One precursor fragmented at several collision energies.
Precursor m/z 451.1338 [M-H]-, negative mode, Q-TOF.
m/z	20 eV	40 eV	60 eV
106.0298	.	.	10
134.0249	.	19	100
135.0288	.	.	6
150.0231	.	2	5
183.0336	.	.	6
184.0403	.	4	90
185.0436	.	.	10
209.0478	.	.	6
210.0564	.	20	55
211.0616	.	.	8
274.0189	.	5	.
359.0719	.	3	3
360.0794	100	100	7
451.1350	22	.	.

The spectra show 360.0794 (C17H16N2O5S-) as the strongest signal at low energy, with 134.0249 (C7H4NO2-) taking its place at high energy.
Question: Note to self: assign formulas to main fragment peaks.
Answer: 360.0794 C17H16N2O5S-, 210.0564 C13H8NO2-, 134.0249 C7H4NO2-, 106.0298 C6H4NO-
Question: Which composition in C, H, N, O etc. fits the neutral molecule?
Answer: C24H24N2O5S
Question: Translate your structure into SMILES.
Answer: O=C(Nc1ccc(OCc2ccccc2)cc1)c1cccc(S(=O)(=O)N2CCOCC2)c1
